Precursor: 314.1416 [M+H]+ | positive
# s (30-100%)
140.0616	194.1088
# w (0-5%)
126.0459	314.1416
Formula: C16H16FN5O
Smiles: C(Oc1cc(C#N)ccn1)C1CCCN(c2ncc(F)cn2)C1
Instrument: Orbitrap ID-X
Collision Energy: NCE 20
